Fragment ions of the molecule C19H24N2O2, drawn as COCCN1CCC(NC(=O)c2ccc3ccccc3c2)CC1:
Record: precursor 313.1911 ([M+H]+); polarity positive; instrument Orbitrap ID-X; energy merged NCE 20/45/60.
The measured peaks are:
major (over 30%): m/z 155.0488, 313.1909
moderate (5 to 30%): m/z 59.0489, 88.0754, 110.0961, 142.1224, 145.0644, 155.0606, 238.1226
minor (up to 5%): m/z 55.0540, 58.0649, 84.0805
